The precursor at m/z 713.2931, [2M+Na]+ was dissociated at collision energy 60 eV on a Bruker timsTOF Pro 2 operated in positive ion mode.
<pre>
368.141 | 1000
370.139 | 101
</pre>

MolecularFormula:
C18H23N3O2S
